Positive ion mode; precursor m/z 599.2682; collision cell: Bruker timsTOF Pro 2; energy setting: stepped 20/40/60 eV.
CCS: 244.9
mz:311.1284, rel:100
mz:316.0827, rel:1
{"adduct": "[2M+Na]+", "formula": "C15H17FN4O", "rdbe": "9"}
